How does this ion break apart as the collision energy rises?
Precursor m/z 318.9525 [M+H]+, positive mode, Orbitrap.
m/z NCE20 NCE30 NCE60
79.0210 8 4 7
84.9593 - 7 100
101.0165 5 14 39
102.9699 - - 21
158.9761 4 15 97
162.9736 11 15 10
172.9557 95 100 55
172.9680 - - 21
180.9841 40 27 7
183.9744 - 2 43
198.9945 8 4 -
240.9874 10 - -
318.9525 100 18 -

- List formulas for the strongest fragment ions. 172.9557 C7H3Cl2O+; 158.9761 C7H5Cl2+; 101.0165 C3H5N2S+
- Which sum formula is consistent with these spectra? C11H8Cl2N2OS2
- In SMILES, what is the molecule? Cc1nnc(SCC(=O)c2ccc(Cl)c(Cl)c2)s1
